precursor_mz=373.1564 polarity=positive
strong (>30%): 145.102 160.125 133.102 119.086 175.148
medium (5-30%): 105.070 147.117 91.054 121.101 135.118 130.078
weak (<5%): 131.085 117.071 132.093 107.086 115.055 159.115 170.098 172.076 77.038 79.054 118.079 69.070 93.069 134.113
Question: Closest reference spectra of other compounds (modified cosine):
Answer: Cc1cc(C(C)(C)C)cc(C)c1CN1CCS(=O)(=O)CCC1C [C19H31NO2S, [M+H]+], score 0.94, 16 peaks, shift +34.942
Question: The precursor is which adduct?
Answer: [M+Na]+
Question: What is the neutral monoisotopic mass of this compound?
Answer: 350.1664
Question: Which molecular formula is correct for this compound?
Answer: C18H26N2O3S
Question: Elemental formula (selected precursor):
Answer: C18H26N2NaO3S+
Question: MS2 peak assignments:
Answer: 160.125 C12H16+; 145.102 C11H13+; 119.086 C9H11+
Question: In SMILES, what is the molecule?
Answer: Cc1nnc(C(C)S(=O)(=O)Cc2c(C)cc(C(C)(C)C)cc2C)o1
Question: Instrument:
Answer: Bruker timsTOF Pro 2
Question: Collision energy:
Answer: 60 eV
Question: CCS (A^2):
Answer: 185.2
